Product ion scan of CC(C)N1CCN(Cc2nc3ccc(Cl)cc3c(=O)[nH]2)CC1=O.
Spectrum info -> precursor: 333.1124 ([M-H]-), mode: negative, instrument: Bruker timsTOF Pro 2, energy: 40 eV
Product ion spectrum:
# WEAK, <5%
157.041 [C9H5N2O-] 305.116 [C15H18ClN4O-] 333.112 [C16H18ClN4O2-]
# MEDIUM, 5-30%
192.010 234.044 [C11H9ClN3O-]
# STRONG, >30%
193.017 [C9H6ClN2O-]
CCS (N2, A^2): 182.8
